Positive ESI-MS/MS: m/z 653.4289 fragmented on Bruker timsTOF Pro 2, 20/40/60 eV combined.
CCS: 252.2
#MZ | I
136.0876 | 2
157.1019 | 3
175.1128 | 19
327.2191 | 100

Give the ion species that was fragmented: [2M+H]+
What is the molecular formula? C19H26N4O
Determine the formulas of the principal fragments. 327.2191 C19H27N4O+, 175.1128 C12H15O+, 157.1019 C12H13+
Functional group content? amide, benzene ring
Structure, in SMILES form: CC(NC(=O)c1ccccc1CC(C)(C)C)c1nnc2n1CCC2
